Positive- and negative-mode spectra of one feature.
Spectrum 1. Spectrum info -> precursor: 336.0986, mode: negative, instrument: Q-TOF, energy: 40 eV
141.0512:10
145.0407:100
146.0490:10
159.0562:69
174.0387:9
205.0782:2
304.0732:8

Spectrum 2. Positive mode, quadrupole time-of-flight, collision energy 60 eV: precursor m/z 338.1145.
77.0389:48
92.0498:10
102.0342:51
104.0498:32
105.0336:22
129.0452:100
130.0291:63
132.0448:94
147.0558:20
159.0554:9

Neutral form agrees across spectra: 337.1059 from 336.0986 as [M-H]-, 337.1072 from 338.1145 as [M+H]+.
{"formula": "C18H15N3O4", "fragments": "from the [M-H]- precursor, 304.0732 C17H10N3O3-; 159.0562 C9H7N2O-; 146.0490 C8H6N2O-; 145.0407 C8H5N2O-", "name": "methyl 2-[2-(4-oxo-3,4-dihydroquinazolin-3-yl)acetamido]benzoate", "smiles": "COC(=O)c1ccccc1NC(=O)Cn1cnc2ccccc2c1=O"}
